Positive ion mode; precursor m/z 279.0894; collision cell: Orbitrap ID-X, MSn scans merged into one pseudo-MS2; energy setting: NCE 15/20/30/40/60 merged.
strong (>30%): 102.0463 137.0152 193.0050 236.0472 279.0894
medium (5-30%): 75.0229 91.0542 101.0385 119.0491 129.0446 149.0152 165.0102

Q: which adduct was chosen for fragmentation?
[M+H]+
Suggest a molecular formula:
C14H15ClN2O2
Q: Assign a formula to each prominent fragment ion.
236.0472 C12H11ClNO2+; 193.0050 C10H6ClO2+; 165.0102 C9H6ClO+; 137.0152 C8H6Cl+; 102.0463 C8H6+
Canonical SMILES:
Cc1c(C(=O)N2CCNCC2)oc2c(Cl)cccc12
